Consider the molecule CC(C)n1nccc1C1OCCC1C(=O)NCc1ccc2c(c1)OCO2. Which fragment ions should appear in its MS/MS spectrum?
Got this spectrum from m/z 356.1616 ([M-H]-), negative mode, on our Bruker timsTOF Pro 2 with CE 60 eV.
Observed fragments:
- dominant: 107.0614 [C6H7N2-]
- intermediate: 91.0186 [C6H3O-], 93.0328, 106.0422, 106.0523, 109.0407 [C5H5N2O-], 118.0298 [C7H4NO-], 120.0442 [C7H6NO-], 121.0302 [C7H5O2-], 148.0393 [C8H6NO2-]
- minor: 91.0307 [C5H3N2-], 116.0526 [C8H6N-]
CCS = 187.7
